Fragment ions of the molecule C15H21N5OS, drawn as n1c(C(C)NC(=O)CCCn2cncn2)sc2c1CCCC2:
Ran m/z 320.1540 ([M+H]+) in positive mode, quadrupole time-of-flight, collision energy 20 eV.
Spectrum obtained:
ms2 <- data.frame(productMz = c(86.060, 138.066, 166.069, 168.065, 251.122, 253.120, 320.155),
  int = c(11, 6, 100, 4, 28, 2, 41),
  ann = c("C4H8NO+", "C6H8N3O+", "C9H12NS+", NA, "C13H19N2OS+", NA, "C15H22N5OS+"))
Collision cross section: 169.3
